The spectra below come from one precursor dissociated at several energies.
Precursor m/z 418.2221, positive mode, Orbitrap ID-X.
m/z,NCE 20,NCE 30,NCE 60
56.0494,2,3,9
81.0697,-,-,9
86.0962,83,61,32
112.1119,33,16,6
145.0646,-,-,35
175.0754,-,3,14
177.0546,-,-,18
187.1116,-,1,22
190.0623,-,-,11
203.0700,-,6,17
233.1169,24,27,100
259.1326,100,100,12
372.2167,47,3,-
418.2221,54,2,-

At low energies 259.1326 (C16H19O3+) dominates the spectrum; 233.1169 (C14H17O3+) does so at high energies.
Ion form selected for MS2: [M+H]+
Exercise: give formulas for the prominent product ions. 372.2167 C22H30NO4+, 259.1326 C16H19O3+, 233.1169 C14H17O3+, 203.0700 C12H11O3+, 190.0623 C11H10O3+, 187.1116 C13H15O+, 177.0546 C10H9O3+, 175.0754 C11H11O2+
Candidate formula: C23H31NO6
Putative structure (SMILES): CCCCc1cc(=O)oc2c(C)c(OC(C)C(=O)NC(CC(C)C)C(=O)O)ccc12
Can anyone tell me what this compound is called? EiM07-16987
